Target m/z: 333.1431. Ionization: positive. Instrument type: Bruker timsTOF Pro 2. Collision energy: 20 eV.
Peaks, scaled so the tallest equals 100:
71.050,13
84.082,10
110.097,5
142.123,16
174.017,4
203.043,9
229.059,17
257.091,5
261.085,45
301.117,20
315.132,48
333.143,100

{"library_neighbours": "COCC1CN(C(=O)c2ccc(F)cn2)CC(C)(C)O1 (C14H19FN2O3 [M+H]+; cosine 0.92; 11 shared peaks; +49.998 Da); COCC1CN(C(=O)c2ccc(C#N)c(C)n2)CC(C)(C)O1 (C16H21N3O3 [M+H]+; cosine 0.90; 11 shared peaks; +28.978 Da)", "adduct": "[M+H]+", "candidate_formulas": "C20H25ClS (-2.2 ppm), C15H19F3N2O3 (+3.2 ppm), C19H22FO2P (+5.1 ppm), C13H19ClF2N6 (+9.2 ppm); 62 CHNOPSFCl formulas within 10 ppm", "formula": "C15H19F3N2O3", "precursor_ion": "C15H20F3N2O3+", "groups": "amide, methoxy, pyridine, morpholine, trifluoromethyl", "smiles": "COCC1CN(C(=O)c2ccc(C(F)(F)F)cn2)CC(C)(C)O1"}
